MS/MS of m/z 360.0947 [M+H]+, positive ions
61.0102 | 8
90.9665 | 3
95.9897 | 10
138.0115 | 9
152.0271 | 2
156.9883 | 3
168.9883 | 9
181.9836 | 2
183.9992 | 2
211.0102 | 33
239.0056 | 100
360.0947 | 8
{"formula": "C16H17N5OS2", "smiles": "S(C)c1nc(N)nc(SCC(=O)Nc2c(C)cccc2C)c1C#N", "instrument": "Orbitrap ID-X", "collision_energy": "NCE 15/20/60 merged"}
